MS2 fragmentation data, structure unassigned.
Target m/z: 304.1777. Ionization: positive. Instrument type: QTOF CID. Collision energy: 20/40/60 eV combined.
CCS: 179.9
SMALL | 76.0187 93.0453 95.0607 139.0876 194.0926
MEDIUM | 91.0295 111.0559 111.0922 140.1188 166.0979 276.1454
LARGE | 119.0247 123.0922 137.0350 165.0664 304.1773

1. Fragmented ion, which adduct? [M+H]+
2. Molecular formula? C15H21N5O2
3. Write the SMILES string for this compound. CCOc1ccc(NC(=O)NCc2cn(C)nc2CC)cn1
4. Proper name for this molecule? 1-(6-ethoxypyridin-3-yl)-3-[(3-ethyl-1-methyl-1H-pyrazol-4-yl)methyl]urea
